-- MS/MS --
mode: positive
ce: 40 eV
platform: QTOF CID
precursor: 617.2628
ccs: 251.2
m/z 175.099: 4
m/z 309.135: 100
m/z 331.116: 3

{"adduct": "[2M+H]+", "formula": "C17H16N4O2", "groups": "amide, phenol, benzene ring", "smiles": "Cn1cnc(-c2cccc(NC(=O)Cc3ccc(O)cc3)c2)n1"}
